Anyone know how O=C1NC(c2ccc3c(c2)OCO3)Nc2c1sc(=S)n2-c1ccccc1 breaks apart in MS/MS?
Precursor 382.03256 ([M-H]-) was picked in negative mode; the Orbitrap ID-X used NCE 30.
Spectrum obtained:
strong (>30%): 41.99800 204.01135
medium (5-30%): 306.08742
weak (<5%): 382.02922
